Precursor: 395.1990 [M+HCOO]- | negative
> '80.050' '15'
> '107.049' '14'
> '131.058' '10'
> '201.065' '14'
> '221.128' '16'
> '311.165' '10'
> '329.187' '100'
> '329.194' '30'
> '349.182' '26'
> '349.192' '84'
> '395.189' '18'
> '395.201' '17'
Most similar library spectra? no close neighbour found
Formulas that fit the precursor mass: C19H27FN2O3 (+0.6 ppm), C17H24F2N6 (-6.4 ppm), C16H31FN2O3S (-9.0 ppm); 31 CHNOPSFCl formulas within 10 ppm
Molecular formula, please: C19H27FN2O3
Give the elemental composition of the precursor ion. C20H28FN2O5-
Translate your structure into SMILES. CC1(C)C(NC(=O)N2CCC(F)(CO)C2)CC1OCc1ccccc1
MS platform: Bruker timsTOF Pro 2
Energy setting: stepped 20/40/60 eV
CCS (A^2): 210.8
